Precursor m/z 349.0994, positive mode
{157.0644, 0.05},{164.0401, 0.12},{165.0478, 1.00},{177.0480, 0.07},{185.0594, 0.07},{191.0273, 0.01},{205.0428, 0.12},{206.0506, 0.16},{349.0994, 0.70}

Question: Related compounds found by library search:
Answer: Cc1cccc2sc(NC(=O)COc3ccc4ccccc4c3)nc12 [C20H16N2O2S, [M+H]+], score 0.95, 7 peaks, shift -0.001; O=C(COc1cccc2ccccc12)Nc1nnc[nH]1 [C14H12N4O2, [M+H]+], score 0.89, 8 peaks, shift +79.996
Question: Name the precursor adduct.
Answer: [M+H]+
Question: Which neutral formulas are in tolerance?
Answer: C15H16F4N2OS (+0.5 ppm), C12H20N4O4S2 (-1.4 ppm), C20H16N2O2S (-3.2 ppm); 59 CHNOPSFCl formulas within 5 ppm
Question: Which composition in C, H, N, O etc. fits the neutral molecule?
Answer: C20H16N2O2S
Question: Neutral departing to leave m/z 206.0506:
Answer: C10H7O
Question: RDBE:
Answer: 14
Question: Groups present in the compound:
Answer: amide, benzene ring, thiazole
Question: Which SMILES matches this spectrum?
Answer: O=C(COc1cccc2ccccc12)Nc1nc2ccc(C)cc2s1
Question: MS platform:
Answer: Orbitrap ID-X
Question: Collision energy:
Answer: NCE 20%
